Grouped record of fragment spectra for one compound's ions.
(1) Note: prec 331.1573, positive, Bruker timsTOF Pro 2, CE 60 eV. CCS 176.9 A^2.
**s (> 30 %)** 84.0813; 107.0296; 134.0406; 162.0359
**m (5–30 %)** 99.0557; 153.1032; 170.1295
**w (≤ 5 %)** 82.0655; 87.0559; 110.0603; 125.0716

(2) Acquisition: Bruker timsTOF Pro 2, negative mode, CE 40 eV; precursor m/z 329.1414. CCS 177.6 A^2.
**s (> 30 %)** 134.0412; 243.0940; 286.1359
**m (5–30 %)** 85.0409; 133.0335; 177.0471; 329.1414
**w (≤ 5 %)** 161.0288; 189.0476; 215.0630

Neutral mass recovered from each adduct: 330.1500 from 331.1573 as [M+H]+, 330.1487 from 329.1414 as [M-H]-.
FORMULA: C17H19FN4O2
FRAGMENTS: from the [M-H]- precursor, 286.1359 C16H17FN3O-, 243.0940 C14H12FN2O-, 134.0412 C8H5FN-, 133.0335 C8H4FN-, 85.0409 C3H5N2O-
SMILES: [nH]1c(C(=O)N2CCCC(N3CCNC3=O)C2)cc2c(F)cccc12
